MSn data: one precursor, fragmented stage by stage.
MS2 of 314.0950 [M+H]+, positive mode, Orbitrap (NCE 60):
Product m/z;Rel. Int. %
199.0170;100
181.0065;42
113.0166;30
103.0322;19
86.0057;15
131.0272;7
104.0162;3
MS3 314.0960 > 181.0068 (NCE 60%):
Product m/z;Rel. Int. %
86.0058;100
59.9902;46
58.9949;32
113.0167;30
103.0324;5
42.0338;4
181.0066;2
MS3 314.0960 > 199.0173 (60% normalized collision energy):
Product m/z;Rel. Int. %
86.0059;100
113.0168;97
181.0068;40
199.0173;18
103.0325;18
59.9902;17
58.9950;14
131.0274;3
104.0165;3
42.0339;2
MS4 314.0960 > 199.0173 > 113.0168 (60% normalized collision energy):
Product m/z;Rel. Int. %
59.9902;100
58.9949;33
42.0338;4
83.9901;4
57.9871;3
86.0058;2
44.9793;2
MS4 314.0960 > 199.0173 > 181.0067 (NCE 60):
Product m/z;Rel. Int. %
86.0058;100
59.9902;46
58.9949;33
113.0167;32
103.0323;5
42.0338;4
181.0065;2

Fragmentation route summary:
C16H16N3O2S+ -(C9H11N)-> C7H5N2O2S+
Q: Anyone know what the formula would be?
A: C16H15N3O2S
Q: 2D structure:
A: CC1Cc2ccccc2N1C(=O)c1cnc2n(c1=O)CCS2
